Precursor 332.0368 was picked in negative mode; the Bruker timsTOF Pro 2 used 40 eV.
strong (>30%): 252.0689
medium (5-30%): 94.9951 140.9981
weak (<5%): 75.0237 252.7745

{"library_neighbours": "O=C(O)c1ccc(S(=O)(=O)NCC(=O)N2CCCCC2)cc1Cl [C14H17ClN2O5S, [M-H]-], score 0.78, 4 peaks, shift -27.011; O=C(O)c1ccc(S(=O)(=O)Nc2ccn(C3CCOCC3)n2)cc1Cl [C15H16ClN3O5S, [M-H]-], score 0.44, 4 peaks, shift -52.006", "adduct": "[M-H]-", "formula": "C13H16ClNO5S", "smiles": "COCC(NS(=O)(=O)c1ccc(C(=O)O)c(Cl)c1)C1CC1", "name": "2-chloro-4-[(1-cyclopropyl-2-methoxyethyl)sulfamoyl]benzoic acid"}
